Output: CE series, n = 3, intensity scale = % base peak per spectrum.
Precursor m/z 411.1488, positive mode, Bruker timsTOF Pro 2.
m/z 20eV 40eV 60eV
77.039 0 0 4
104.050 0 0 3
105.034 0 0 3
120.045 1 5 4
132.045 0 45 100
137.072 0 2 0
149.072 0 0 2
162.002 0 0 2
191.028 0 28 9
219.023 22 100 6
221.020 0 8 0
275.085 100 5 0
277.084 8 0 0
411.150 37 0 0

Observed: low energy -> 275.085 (C14H15N2O2S+) base peak; high energy -> 132.045 (C8H6NO+) base peak.
Adduct: [M+H]+
From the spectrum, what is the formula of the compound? C21H22N4O3S
Which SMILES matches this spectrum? CC(C)Cn1c(SCC(=O)Nc2ccc(C(N)=O)cc2)nc2ccccc2c1=O
Record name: 4-(2-{[3-(2-methylpropyl)-4-oxo-3,4-dihydroquinazolin-2-yl]sulfanyl}acetamido)benzamide
